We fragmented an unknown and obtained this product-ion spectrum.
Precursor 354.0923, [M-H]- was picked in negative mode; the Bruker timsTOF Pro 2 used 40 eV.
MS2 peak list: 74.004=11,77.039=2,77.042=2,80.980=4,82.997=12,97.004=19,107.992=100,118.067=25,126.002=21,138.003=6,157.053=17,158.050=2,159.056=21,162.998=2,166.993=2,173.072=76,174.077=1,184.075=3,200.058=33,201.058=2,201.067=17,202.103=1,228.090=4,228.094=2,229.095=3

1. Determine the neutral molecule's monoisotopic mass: 355.0991
2. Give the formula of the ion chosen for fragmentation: C18H16N3O3S-
3. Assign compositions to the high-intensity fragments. 157.053 C10H7NO-, 118.067 C8H8N-, 97.004 C3HN2O2-, 82.997 C4H3S-, 80.980 C4HS-
4. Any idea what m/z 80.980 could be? C4HS-
5. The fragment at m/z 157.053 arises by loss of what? C8H9N2O2S
6. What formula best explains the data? C18H17N3O3S
7. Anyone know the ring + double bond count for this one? 12
8. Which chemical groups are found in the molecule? amide; benzene ring; thiophene
9. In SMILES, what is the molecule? O=C(Cn1nc(-c2cccs2)oc1=O)NC1(c2ccccc2)CCC1
